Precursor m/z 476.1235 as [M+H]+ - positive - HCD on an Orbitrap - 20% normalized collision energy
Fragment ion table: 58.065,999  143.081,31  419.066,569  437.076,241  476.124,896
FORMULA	C18H23F2N5O4S2
PRECURSOR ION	C18H24F2N5O4S2+
FRAGMENTS	419.066 C15H17F2N4O4S2+, 58.065 C3H8N+
CLASS	Aryl thioethers
SMILES	CC(Nc1cc(NS(=O)(=O)N2CCC2)nc(SCc2cccc(F)c2F)n1)C(O)CO
